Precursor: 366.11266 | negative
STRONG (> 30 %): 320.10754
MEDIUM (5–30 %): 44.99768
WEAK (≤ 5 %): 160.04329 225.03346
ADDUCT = [M+HCOO]-
FORMULA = C15H19N3O3S
FRAGMENTS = 320.10754 C15H18N3O3S-
NEUTRAL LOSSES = CH2O2 (formic acid from the adduct) to 320.10754
SMILES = N#Cc1ccc(S(=O)(=O)N2CCCC3CC32)c(NCCO)c1
INSTRUMENT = Orbitrap ID-X
COLLISION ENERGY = NCE 20%
